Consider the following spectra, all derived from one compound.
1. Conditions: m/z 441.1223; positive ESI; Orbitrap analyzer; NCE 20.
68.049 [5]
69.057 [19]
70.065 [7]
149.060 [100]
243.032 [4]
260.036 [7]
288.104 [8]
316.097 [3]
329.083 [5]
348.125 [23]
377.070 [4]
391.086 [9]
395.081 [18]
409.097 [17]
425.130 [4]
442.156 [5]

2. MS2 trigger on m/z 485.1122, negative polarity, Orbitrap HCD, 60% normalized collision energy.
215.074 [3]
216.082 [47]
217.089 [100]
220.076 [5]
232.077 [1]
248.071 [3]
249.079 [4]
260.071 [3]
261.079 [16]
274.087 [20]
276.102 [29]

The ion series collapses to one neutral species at 440.1150 from 441.1223 as [M+H]+; 440.1140 from 485.1122 as [M+HCOO]-.
- Elemental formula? C23H21ClN2O5
- Main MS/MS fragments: from the [M+HCOO]- precursor, 276.102 C18H14NO2-, 274.087 C18H12NO2-, 261.079 C14H14ClN2O-, 217.089 C16H11N-, 216.082 C16H10N-
- Chemical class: Alkaloids and derivatives > Harmala alkaloids
- Best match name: RSL3
- Putative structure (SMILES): COC(=O)c1ccc(C2c3[nH]c4ccccc4c3CC(C(=O)OC)N2C(=O)CCl)cc1
